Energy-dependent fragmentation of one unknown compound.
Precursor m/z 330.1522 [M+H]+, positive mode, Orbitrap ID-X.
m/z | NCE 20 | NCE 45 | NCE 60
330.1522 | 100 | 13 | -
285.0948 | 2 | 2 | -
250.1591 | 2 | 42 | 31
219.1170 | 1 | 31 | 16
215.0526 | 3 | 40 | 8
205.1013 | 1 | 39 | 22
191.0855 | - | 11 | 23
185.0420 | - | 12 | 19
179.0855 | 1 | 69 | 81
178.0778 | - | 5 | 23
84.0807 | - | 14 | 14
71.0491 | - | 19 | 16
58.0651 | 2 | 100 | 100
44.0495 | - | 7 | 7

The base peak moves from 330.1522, C19H24NO2S+, at the lowest energy to 58.0651, C3H8N+, at the highest.
What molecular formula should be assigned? C19H23NO2S. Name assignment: 3-(6,6-dioxido-5,7-dihydrodibenzo[c,e]thiepin-5-yl)-N,N-dimethyl-1-propanamine. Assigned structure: CN(C)CCCC1c2ccccc2-c2ccccc2CS1(=O)=O.
